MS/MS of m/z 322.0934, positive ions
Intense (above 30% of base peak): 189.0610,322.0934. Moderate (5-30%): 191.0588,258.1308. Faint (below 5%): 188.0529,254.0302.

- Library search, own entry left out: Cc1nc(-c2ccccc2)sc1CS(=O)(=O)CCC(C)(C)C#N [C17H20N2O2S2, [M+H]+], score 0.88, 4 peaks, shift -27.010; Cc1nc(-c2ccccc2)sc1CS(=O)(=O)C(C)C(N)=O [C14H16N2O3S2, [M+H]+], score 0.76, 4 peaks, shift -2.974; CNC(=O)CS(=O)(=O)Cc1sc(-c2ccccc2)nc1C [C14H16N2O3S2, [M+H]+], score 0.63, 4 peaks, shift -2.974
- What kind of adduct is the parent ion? [M+H]+
- Mass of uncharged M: 321.0857
- Molecular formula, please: C16H19NO2S2
- Annotated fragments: 189.0610 C11H11NS+
- Neutral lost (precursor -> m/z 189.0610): C5H9O2S
- RDBE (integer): 8
- 2D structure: Cc1nc(-c2ccccc2)sc1CS(=O)(=O)C1CCCC1
- MS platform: Bruker timsTOF Pro 2
- Collision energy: 20 eV
- CCS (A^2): 176.6
